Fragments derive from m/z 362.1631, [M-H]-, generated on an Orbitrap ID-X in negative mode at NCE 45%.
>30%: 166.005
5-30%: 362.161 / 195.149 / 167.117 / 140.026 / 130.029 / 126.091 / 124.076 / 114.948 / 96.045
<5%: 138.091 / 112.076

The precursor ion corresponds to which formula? C19H25ClN3O2-. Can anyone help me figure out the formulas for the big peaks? 195.149 C11H19N2O-; 167.117 C9H15N2O-; 166.005 C8H5ClNO-; 138.091 C8H12NO-; 130.029 C8H4NO-; 126.091 C7H12NO-; 124.076 C7H10NO-; 96.045 C5H6NO-. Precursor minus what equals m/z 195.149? C8H6ClNO. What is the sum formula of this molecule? C19H26ClN3O2. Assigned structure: Cc1ccc(Cl)cc1NC(=O)N1CCC(CC(=O)N2CCCC2)CC1. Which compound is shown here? N-(5-CHLORO-2-METHYLPHENYL)-4-[2-OXO-2-(PYRROLIDIN-1-YL)ETHYL]PIPERIDINE-1-CARBOXAMIDE.
